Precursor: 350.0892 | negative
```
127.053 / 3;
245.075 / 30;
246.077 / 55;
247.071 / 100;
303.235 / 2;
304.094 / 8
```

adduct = [M-H]-
neutral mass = 351.0961
formula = C14H17ClF3N3O2
smiles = CC(=O)N1CC(NC(=O)c2cc(Cl)cn2C)CCC1C(F)(F)F
instrument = Bruker timsTOF Pro 2
collision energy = 20 eV
ccs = 198.5
